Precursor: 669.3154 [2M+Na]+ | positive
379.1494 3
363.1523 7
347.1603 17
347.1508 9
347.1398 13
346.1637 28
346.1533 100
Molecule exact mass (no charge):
323.1634
So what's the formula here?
C19H21N3O2
Note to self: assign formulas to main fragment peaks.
346.1533 C19H21N3NaO2+
Sum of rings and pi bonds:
11
Which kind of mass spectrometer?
Bruker timsTOF Pro 2
Which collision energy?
20/40 eV combined
Collision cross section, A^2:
267.3
